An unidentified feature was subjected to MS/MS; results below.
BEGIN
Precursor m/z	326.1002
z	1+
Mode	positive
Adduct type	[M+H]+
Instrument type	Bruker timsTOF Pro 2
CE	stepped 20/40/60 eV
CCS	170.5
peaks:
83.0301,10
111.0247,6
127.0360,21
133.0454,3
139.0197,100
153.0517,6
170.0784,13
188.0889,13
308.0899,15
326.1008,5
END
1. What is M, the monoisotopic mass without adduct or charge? 325.0926
2. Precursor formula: C16H15F3NO3+
3. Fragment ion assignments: 308.0899 C16H13F3NO2+
4. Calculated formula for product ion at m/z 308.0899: C16H13F3NO2+
5. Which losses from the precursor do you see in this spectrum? H2O (water) to 308.0899
6. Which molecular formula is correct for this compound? C16H14F3NO3
7. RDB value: 9
8. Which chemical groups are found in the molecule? amide, phenol, alcohol, benzene ring, aryl fluoride
9. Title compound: N-[3-(2,4-difluorophenyl)-2-hydroxypropyl]-2-fluoro-4-hydroxybenzamide
10. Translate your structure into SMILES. O=C(NCC(O)Cc1ccc(F)cc1F)c1ccc(O)cc1F
